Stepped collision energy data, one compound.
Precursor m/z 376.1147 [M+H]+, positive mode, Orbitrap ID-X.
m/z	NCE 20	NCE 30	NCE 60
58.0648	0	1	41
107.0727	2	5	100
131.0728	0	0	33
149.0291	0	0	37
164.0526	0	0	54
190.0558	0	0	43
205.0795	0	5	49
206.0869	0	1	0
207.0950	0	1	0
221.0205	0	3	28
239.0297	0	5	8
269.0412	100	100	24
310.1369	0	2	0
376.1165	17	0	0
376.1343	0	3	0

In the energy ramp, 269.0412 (C11H13N2O2S2+) starts as the base peak and 107.0727 (C7H9N+) ends as it.
formula: C18H21N3O2S2
smiles: Cc1cccc(NS(=O)(=O)c2c(C)sc(C)c2-c2n[nH]c(C)c2C)c1
name: 4-(3,4-DIMETHYL-1H-PYRAZOL-5-YL)-2,5-DIMETHYL-N-(3-METHYLPHENYL)THIOPHENE-3-SULFONAMIDE
